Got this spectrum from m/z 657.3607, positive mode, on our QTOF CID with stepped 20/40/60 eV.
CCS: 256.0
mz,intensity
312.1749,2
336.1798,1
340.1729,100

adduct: [2M+Na]+
formula: C16H23N5O2
